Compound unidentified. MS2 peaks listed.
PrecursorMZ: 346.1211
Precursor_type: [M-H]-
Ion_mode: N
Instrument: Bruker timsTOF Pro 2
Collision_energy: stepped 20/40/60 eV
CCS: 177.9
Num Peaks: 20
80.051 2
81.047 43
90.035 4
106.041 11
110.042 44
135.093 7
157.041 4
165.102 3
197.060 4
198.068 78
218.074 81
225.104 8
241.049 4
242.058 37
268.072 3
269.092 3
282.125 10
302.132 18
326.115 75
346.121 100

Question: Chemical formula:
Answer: C17H18FN3O4
Question: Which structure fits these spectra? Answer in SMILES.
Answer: Cc1c(C(=O)Nc2cc(C(=O)O)ccc2F)cnn1C1CCOCC1
